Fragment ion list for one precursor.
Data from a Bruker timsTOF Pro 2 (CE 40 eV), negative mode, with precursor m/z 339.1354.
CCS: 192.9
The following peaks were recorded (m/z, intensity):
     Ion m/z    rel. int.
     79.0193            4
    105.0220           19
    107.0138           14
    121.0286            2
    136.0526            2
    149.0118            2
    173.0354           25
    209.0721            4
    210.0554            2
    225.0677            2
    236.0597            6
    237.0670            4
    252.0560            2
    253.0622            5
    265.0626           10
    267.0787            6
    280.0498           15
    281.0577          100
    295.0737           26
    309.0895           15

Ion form [M-H]-; neutral M computed as 339.1354 + 1.0073 = 340.1427.
62 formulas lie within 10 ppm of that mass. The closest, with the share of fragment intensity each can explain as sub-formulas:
C12H20N8O2S -0.9 ppm, 93%
C19H20N2O4 +1.1 ppm, 98%
C9H18F2N8O4 +2.3 ppm, 97%
C14H21ClN6O2 +3.6 ppm, 98%
C13H21N6O3P +4.1 ppm, 94%
Result: C19H20N2O4 (+1.1 ppm, RDBE 11). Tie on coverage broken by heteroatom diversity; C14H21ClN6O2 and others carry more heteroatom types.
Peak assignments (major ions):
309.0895 C17H13N2O4-, loss of C2H6
295.0737 C16H11N2O4-, loss of C3H8
281.0577 C15H9N2O4-, loss of C4H10
280.0498 C15H8N2O4-, loss of C4H11
173.0354 C9H5N2O2-, loss of C10H14O2
Assign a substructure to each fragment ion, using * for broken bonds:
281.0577 *Oc1ccc(C(=O)Nc2ccc3c(c2)C(=O)NC3)cc1O*
280.0498 *Oc1ccc(C(=O)Nc2ccc3c(c2)C(=O)NC3)cc1O*
173.0354 *C(=O)Nc1ccc2c(c1)C(=O)NC2
Everything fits 3,4-diethoxy-N-(3-oxo-2,3-dihydro-1H-isoindol-5-yl)benzamide, C19H20N2O4, SMILES CCOc1ccc(C(=O)Nc2ccc3c(c2)C(=O)NC3)cc1OCC.
